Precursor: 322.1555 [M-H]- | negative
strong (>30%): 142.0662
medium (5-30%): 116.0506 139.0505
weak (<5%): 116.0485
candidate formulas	C16H25ClF3N (0.0 ppm), C14H22ClN7 (+0.8 ppm), C19H21N3O2 (-1.9 ppm), C12H26FN5S2 (+4.4 ppm), C17H26NO3P (-7.0 ppm); 27 CHNOPSFCl formulas within 10 ppm
formula	C19H21N3O2
precursor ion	C19H20N3O2-
smiles	Cc1noc(C)c1C(=O)N1CCC(c2c[nH]c3ccccc23)CC1
instrument	Bruker timsTOF Pro 2
collision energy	60 eV
ccs	184.2
